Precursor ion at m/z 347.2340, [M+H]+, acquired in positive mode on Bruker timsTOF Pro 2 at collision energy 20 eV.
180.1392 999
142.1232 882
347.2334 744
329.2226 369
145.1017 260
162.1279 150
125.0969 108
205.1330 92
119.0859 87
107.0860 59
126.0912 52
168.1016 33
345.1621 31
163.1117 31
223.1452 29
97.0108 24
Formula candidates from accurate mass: C17H31FN2O4 (-0.2 ppm), C20H30N2O3 (+3.1 ppm), C18H27FN6 (-4.0 ppm), C10H28F2N8O3 (+4.3 ppm), C15H30F4N2O2 (+6.9 ppm); 19 CHNOPSFCl formulas within 10 ppm. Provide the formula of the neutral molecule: C20H30N2O3. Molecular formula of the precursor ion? C20H31N2O3+. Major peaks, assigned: 329.2226 C20H29N2O2+, 205.1330 C12H17N2O+, 180.1392 C11H18NO+, 162.1279 C11H16N+, 145.1017 C11H13+, 142.1232 C8H16NO+, 125.0969 C8H13O+, 119.0859 C9H11+. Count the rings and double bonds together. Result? 7. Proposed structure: O1CCC2C(NC(=O)NCC(CC(C)O)c3ccccc3)CCCC12.
